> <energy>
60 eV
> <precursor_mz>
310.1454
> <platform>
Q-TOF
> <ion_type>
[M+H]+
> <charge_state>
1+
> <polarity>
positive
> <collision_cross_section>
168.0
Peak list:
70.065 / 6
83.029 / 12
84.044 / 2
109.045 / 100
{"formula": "C16H20FNO4", "smiles": "c1cc(CC(=O)N(CCC(=O)O)C2CCOCC2)ccc1F"}
